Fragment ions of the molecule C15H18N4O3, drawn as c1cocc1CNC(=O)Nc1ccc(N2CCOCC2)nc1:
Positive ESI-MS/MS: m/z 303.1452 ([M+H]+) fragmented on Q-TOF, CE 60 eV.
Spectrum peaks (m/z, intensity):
over 30%: 119.025 [C6H3N2O+]; 162.067 [C8H8N3O+]. 5 to 30%: 91.031 [C5H3N2+]; 93.047 [C5H5N2+]; 107.061 [C6H7N2+]; 117.046 [C7H5N2+]; 119.062 [C7H7N2+]; 120.060; 121.040 [C6H5N2O+]; 134.073 [C7H8N3+]; 135.058 [C7H7N2O+]; 136.052 [C6H6N3O+]; 137.035 [C6H5N2O2+]; 145.041 [C8H5N2O+]; 160.051 [C8H6N3O+]; 174.067 [C9H8N3O+].
